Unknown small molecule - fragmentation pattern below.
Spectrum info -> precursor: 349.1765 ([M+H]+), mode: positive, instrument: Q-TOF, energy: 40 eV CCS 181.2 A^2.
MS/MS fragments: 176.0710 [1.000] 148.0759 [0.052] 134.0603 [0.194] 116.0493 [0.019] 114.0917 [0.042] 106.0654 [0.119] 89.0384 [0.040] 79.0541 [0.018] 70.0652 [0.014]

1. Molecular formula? C18H24N2O5
2. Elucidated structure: CC(=O)NCc1ccc(C(=O)N(CCC(=O)O)CC2CCCO2)cc1
